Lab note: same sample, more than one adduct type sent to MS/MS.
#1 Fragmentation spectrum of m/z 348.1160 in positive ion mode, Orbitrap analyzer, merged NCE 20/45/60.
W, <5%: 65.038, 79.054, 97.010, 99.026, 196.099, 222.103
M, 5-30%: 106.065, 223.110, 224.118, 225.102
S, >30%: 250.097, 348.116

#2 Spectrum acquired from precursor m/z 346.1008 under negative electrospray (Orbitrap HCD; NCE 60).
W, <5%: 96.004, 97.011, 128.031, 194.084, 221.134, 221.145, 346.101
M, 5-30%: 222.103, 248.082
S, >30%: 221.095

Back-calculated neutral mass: 347.1087 from 348.1160 as [M+H]+; 347.1081 from 346.1008 as [M-H]-.
1. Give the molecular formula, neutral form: C20H17N3OS
2. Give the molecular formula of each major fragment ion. from the [M-H]- precursor, 248.082 C15H10N3O-, 222.103 C14H12N3-, 221.095 C14H11N3-
3. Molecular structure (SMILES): Cc1ccc2nc(-c3ccc(NC(=O)Cc4cccs4)cc3)[nH]c2c1
